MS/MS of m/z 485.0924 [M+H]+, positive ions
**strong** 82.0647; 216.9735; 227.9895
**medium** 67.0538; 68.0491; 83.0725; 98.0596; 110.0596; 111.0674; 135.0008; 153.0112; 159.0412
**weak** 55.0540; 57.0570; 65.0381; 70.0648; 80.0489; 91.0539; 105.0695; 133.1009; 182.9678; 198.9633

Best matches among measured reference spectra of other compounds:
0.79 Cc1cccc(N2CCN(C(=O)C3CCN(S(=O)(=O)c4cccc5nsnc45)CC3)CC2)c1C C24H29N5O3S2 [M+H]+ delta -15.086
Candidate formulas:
C20H19F3N4O3S2 (+0.1 ppm), C14H27ClFN2O9PS (+0.8 ppm), C20H11F3N8O4 (-0.9 ppm), C14H21FN6O8S2 (+1.0 ppm), C17H20F4N4O4S2 (-2.2 ppm); 247 CHNOPSFCl formulas within 5 ppm
Formula:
C20H19F3N4O3S2
Annotation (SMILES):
c1ccc(C(F)(F)F)cc1CNC(=O)C1CCN(S(=O)(=O)c2cccc3nsnc23)CC1
MS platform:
Orbitrap ID-X
Which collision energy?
NCE 60%
